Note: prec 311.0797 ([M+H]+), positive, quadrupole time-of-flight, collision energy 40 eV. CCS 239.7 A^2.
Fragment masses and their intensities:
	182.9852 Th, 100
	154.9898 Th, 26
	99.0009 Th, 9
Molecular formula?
C14H15ClN2O4
Compound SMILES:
CC1CN(C(=O)c2cc(Cl)c3c(c2)OCO3)CC1C(N)=O
